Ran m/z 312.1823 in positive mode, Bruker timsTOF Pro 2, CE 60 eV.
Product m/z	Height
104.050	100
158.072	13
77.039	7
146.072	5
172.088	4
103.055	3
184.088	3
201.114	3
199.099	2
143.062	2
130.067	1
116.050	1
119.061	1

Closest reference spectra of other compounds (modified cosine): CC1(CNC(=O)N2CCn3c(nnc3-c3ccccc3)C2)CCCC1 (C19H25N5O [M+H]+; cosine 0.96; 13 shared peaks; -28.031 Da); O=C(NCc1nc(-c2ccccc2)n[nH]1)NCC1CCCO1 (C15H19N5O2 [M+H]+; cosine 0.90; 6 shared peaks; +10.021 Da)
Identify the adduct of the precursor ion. [M+H]+
Determine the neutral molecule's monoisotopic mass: 311.1746
Candidate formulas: C17H21N5O (+1.3 ppm), C14H22FN5O2 (-2.3 ppm), C16H26ClN3O (-4.6 ppm), C11H23F2N5O3 (-6.0 ppm), C14H25N5OS (-9.5 ppm); 21 CHNOPSFCl formulas within 10 ppm
Determine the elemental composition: C17H21N5O
Product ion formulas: 184.088 C11H10N3+; 172.088 C10H10N3+; 158.072 C9H8N3+; 146.072 C8H8N3+; 77.039 C6H5+
Motif-indicating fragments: 77.039 = phenyl
Proposed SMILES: O=C(NCC1CCC1)N1CCn2c(nnc2-c2ccccc2)C1
What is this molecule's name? N-(cyclobutylmethyl)-3-phenyl-5H,6H,7H,8H-[1,2,4]triazolo[4,3-a]pyrazine-7-carboxamide
